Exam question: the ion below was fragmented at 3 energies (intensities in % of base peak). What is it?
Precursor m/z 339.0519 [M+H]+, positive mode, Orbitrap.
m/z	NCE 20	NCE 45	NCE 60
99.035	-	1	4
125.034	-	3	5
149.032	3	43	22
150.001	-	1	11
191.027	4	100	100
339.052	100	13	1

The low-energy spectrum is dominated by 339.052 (C14H10F3N4OS+), the high-energy spectrum by 191.027 (C9H7N2OS+).
FORMULA	C14H9F3N4OS
SMILES	Cc1nc2cc(NC(=O)c3nccc(C(F)(F)F)n3)ccc2s1
